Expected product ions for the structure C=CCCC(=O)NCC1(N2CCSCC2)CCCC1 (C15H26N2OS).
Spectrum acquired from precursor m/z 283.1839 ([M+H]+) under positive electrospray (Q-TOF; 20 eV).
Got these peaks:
| m/z | rel. int. |
|---|---|
| 98.0966 | 25 |
| 100.0758 | 7 |
| 104.0531 | 22 |
| 180.1390 | 100 |
| 283.1841 | 54 |
